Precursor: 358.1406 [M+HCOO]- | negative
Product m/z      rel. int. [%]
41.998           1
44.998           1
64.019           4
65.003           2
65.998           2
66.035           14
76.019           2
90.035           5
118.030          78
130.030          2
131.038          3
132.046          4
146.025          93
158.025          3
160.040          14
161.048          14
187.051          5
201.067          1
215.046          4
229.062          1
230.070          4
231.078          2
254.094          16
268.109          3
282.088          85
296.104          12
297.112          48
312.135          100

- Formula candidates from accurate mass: C17H19N3O3 (-0.8 ppm), C13H23F3NO2P (+1.7 ppm), C12H20ClN7O (+2.0 ppm), C10H19N9OS (-3.0 ppm), C10H25ClN5O2P (-3.3 ppm); 18 CHNOPSFCl formulas within 5 ppm
- What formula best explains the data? C17H19N3O3
- Any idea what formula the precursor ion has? C18H20N3O5-
- Assign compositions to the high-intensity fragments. 312.135 C17H18N3O3-, 282.088 C15H12N3O3-, 118.030 C7H4NO-
- What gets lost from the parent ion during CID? CH2O2 (formic acid from the adduct) to 312.135
- Functional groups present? amide, methoxy, benzene ring, indole
- Molecule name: 5,6-dimethoxy-N-[2-(1H-pyrrol-1-yl)ethyl]-1H-indole-2-carboxamide
- Any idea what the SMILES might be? COc1cc2cc(C(=O)NCCn3cccc3)[nH]c2cc1OC
- MS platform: Orbitrap ID-X, MSn scans merged into one pseudo-MS2
- Which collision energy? NCE 15/20/40/60 merged
